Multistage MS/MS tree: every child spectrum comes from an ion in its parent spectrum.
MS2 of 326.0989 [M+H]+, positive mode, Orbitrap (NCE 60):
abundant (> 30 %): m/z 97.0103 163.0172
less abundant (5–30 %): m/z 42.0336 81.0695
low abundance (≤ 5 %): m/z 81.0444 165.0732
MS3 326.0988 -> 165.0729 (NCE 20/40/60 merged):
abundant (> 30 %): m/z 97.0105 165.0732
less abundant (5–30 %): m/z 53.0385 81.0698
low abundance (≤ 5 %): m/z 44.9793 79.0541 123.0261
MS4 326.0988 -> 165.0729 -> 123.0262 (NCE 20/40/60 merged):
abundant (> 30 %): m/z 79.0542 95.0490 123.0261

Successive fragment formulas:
C14H20N3O2S2+ -(C4H7N3O2S)-> C10H13S+ -(C3H6)-> C7H7S+
What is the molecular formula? C14H19N3O2S2. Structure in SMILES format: Cn1cnc(S(=O)(=O)NCC2(c3cccs3)CCCC2)c1.
